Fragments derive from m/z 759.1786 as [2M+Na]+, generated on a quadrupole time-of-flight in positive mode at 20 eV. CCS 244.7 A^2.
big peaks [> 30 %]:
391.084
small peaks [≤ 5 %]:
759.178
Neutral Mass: 368.0943
Formula: C18H16N4O3S
